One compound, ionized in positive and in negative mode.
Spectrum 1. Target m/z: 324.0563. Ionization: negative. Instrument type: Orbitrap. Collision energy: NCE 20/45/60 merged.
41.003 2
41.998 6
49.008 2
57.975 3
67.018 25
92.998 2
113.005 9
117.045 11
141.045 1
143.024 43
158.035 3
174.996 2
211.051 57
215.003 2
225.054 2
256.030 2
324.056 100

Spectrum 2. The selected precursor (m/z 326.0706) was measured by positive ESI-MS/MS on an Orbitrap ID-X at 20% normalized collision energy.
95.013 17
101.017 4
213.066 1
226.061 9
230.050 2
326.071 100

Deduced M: 325.0636 from 324.0563 as [M-H]-; 325.0633 from 326.0706 as [M+H]+.
Formula: C15H11N5O2S
Fragments: from the [M-H]- precursor, 67.018 C4H3O-, 41.998 CNO-
Smiles: Cc1nnc2sc(-c3ccc(NC(=O)c4ccco4)cc3)nn12
